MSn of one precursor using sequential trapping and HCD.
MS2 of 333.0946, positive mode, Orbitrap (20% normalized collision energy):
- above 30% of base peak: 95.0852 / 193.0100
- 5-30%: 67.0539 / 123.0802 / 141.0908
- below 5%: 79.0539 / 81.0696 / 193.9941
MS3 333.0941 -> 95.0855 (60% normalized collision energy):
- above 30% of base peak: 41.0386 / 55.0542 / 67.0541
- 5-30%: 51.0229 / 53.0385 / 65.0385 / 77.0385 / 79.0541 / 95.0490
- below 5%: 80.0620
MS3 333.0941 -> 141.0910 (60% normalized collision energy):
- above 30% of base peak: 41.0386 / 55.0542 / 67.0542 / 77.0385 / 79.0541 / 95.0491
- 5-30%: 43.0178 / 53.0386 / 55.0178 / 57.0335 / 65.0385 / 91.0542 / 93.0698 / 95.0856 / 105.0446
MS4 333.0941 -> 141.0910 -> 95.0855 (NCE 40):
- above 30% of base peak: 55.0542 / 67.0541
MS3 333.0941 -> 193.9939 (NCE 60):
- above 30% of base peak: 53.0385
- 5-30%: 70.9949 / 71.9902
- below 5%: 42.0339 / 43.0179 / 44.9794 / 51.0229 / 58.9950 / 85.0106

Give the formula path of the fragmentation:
C13H21N2O4S2+ -(C6H10N2O4S2)-> C7H11+
C13H21N2O4S2+ -(C5H8N2O2S2)-> C8H13O2+ -(CH2O2)-> C7H11+
- Adduct: [M+H]+
- Which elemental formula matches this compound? C13H20N2O4S2
- Suggested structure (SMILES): Cc1nc(S(=O)(=O)NC(=O)CCC2CCOCC2)sc1C
